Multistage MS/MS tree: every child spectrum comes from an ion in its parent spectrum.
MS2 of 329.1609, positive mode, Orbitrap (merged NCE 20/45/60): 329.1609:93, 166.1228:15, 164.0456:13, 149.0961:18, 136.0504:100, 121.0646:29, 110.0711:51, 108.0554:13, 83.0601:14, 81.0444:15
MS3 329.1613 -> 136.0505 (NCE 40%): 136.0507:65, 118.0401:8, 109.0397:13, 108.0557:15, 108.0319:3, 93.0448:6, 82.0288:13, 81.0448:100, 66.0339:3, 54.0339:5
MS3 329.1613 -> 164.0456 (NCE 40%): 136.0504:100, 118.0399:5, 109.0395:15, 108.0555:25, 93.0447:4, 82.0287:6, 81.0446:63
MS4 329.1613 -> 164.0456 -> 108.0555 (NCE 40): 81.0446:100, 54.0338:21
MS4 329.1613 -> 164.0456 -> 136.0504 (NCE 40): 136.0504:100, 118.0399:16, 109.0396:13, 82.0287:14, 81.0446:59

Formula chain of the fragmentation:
C17H21N4O3+ -(C11H15NO2)-> C6H6N3O+
C17H21N4O3+ -(C10H15NO)-> C7H6N3O2+ -(C2O2)-> C5H6N3+
C17H21N4O3+ -(C10H15NO)-> C7H6N3O2+ -(CO)-> C6H6N3O+
What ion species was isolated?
[M+H]+
Based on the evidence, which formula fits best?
C17H20N4O3
Give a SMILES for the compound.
C(c1cnc[nH]1)C1NC(=O)N(CCCc2cccc(OC)c2)C1=O
